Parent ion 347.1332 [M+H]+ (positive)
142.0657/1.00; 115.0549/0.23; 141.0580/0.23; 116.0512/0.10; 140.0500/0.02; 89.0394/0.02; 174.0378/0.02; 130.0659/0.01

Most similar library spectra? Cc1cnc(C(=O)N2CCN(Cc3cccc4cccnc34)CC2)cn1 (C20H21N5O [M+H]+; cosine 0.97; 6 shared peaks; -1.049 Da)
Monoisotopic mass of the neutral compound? 346.1252
Which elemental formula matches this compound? C20H18N4S
Formula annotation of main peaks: 142.0657 C10H8N+; 141.0580 C10H7N+
Please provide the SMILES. Cn1c(SCc2cccc3cccnc23)nnc1-c1cccc(C)c1
Identify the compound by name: 8-({[4-methyl-5-(3-methylphenyl)-4H-1,2,4-triazol-3-yl]sulfanyl}methyl)quinoline
Which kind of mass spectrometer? Bruker timsTOF Pro 2
Collision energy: 60 eV
CCS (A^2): 183.2
